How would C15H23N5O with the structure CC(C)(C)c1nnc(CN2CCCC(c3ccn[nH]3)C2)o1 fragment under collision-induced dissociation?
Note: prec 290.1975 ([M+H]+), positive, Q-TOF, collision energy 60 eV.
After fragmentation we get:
81.0448 999 C4H5N2+
82.0652 236 C5H8N+
94.0651 242 C6H8N+
95.0604 216 C5H7N2+
107.0613 191 C6H7N2+
121.0764 926 C7H9N2+
135.0918 295 C8H11N2+
164.1188 423 C9H14N3+
